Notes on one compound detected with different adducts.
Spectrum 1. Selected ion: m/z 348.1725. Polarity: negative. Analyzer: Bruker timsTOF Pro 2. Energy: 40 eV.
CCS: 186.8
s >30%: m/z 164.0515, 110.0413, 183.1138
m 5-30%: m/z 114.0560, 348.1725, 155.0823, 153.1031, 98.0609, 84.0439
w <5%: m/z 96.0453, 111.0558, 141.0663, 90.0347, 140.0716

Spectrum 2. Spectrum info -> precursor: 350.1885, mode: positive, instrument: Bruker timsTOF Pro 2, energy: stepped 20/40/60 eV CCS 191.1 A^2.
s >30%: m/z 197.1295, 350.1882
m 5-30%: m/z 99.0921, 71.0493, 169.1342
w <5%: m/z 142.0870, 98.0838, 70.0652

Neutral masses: 349.1798 from 348.1725 as [M-H]-; 349.1812 from 350.1885 as [M+H]+.
1. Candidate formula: C18H24FN3O3
2. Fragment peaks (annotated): from the [M-H]- precursor, 183.1138 C9H15N2O2-, 164.0515 C9H7FNO-, 155.0823 C7H11N2O2-, 114.0560 C5H8NO2-, 110.0413 C6H5FN-
3. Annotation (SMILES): c1ccc(NC(=O)CCN2CCN(C(=O)C3CCCO3)CC2)cc1F
